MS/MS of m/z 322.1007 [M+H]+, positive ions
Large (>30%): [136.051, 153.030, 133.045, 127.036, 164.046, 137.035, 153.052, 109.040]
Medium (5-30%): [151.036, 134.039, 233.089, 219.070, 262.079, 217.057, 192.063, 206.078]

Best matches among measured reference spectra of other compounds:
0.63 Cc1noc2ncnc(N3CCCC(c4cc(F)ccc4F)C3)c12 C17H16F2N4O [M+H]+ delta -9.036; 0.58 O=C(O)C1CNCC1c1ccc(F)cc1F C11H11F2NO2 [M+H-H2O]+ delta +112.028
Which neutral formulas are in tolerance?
C10H19N5O3S2 (+1.5 ppm), C15H13F2N3O3 (+2.9 ppm), C15H16FN3O2S (-4.1 ppm), C15H13F6N (-5.6 ppm); 62 CHNOPSFCl formulas within 10 ppm
Which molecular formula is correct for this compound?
C15H13F2N3O3
To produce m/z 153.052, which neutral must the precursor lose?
C6H7N3O3
Output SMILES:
Cn1ncc(C(=O)O)c1C(=O)NC1CC1c1cccc(F)c1F
Instrument:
Bruker timsTOF Pro 2
Energy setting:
40 eV
Collision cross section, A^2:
168.1
